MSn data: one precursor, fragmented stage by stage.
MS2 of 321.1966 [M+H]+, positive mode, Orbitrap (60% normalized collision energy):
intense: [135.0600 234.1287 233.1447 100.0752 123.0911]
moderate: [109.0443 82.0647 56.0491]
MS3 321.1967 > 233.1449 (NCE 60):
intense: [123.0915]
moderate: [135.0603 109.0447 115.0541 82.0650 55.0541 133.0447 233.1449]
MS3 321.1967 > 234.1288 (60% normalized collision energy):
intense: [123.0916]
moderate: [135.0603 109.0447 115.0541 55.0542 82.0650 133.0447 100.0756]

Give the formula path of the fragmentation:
C18H26FN2O2+ -(C4H8O2)-> C14H18FN2+
C18H26FN2O2+ -(C4H9NO)-> C14H17FNO+
Empirical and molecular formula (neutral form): C18H25FN2O2
Can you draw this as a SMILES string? CC(C)C(=O)NCC(Cc1cccc(F)c1)N1CCCCC1=O
